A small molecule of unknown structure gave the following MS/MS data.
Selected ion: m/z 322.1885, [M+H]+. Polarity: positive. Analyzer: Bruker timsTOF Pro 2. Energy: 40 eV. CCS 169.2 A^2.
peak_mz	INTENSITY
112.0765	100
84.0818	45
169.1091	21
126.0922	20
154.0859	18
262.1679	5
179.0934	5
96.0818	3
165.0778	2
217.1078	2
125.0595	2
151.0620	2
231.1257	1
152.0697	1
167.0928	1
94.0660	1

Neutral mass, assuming [M+H]+: 322.1885 - 1.0073 = 321.1812 Da.
10 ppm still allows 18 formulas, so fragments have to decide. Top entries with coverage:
C12H24FN5O4 0.0 ppm, 98%
C13H28N3O4P -1.6 ppm, 100%
C15H23N5O3 +3.5 ppm, 100%
C9H24N9O2P +6.7 ppm, 96%
C10H21F2N9O -7.8 ppm, 96%
Tied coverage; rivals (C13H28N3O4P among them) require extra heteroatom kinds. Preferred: C15H23N5O3, +3.5 ppm, RDBE 7.
Fragment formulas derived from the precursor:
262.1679 C13H20N5O+, loss of C2H4O2
179.0934 C8H11N4O+, loss of C7H13NO2
169.1091 C7H13N4O+, loss of C8H11NO2
154.0859 C8H12NO2+, loss of C7H12N4O
126.0922 C7H12NO+, loss of C8H12N4O2
112.0765 C6H10NO+, loss of C9H14N4O2
84.0818 C5H10N+, loss of C10H14N4O3; tetrahydropyridinium (piperidine type)
We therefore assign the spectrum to COc1ncnc(N(C)C)c1NC(=O)C1CCCN(C(C)=O)C1, a compound of formula C15H23N5O3.
Note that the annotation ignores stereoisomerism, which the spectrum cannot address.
